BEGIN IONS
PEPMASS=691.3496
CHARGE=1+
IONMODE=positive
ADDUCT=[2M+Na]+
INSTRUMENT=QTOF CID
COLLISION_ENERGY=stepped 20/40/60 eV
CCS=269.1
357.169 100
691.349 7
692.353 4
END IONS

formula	C20H22N4O
precursor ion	C40H44N8NaO2+
fragments	357.169 C20H22N4NaO+
smiles	CC(C)N(C(=O)c1cnn2c(-c3ccccc3)ccnc12)C1CCC1
